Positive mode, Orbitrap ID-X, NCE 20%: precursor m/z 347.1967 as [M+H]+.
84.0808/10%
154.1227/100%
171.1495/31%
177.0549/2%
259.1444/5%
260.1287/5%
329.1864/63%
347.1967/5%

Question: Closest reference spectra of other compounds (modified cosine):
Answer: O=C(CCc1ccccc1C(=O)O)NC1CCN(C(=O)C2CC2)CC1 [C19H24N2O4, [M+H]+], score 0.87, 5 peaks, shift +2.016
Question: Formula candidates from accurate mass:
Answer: C19H26N2O4 (+0.5 ppm), C17H28F2N2OS (+1.1 ppm), C16H27FN2O5 (-2.8 ppm), C9H27FN8O3S (-4.8 ppm); 22 CHNOPSFCl formulas within 5 ppm
Question: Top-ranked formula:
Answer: C19H26N2O4
Question: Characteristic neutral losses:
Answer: H2O (water) to 329.1864
Question: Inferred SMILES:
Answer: CC(C)C(=O)NC1CCCN(C(=O)CCc2ccccc2C(=O)O)C1
